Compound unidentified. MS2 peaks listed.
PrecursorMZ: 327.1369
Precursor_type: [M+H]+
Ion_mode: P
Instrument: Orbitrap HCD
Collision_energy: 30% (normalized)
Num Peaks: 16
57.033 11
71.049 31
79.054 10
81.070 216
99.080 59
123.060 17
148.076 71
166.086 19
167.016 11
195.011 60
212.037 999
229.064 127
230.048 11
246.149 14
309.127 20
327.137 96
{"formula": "C15H22N2O4S", "smiles": "Cc1cc(C(=O)NC2CCCOCC2)cc(S(N)(=O)=O)c1C"}
